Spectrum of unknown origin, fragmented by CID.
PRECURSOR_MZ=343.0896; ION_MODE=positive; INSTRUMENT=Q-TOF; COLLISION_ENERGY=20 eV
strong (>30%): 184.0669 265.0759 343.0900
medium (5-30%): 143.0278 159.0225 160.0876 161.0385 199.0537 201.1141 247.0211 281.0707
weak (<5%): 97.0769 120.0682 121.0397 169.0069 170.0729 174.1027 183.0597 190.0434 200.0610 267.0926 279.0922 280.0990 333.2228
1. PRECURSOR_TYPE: [M+H]+
2. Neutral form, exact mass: 342.0820
3. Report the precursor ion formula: C13H19N4O3S2+
4. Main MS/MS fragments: 247.0211 C8H11N2O3S2+; 184.0669 C8H12N2OS+; 183.0597 C8H11N2OS+; 159.0225 C5H7N2O2S+; 143.0278 C5H7N2OS+
5. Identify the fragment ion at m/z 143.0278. C5H7N2OS+
6. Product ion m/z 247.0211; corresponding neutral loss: C5H8N2
7. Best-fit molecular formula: C13H18N4O3S2
8. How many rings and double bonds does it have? 7
9. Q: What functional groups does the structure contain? aniline nitrogen, sulfonamide, benzene ring, imidazole
10. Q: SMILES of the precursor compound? Cc1nc(S(=O)(=O)Nc2cccc(N=S(C)(C)=O)c2)cn1C
11. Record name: N-(3-{[dimethyl(oxo)-lambda6-sulfanylidene]amino}phenyl)-1,2-dimethyl-1H-imidazole-4-sulfonamide
